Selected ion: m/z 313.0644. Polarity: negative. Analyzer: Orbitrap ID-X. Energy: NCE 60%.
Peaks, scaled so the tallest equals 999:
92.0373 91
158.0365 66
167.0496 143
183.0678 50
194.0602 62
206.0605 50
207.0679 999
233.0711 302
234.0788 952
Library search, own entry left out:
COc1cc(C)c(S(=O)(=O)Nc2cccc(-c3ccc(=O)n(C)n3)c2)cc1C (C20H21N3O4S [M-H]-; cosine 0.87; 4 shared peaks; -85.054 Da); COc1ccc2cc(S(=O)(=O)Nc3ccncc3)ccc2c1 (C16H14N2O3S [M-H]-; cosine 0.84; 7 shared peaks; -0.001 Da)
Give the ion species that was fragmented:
[M-H]-
Which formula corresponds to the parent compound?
C16H14N2O3S
Q: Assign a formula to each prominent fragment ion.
92.0373 C5H4N2-
Groups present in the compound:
methoxy; sulfonamide; benzene ring; pyridine
Known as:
4-methoxy-N-(pyridin-4-yl)naphthalene-1-sulfonamide
Any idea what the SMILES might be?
COc1ccc(S(=O)(=O)Nc2ccncc2)c2ccccc12
